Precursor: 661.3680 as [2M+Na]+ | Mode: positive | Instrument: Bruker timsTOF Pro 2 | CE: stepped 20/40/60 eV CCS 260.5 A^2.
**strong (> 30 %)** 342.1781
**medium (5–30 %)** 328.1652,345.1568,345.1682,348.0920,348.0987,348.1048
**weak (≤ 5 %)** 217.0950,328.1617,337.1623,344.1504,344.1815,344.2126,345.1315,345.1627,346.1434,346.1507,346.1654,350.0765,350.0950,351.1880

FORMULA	C17H25N3O3
FRAGMENTS	342.1781 C17H25N3NaO3+
GROUPS	amide; methoxy; furan; pyrazole
SMILES	COCCN(Cc1ccco1)C(=O)c1cn(C)nc1C(C)(C)C
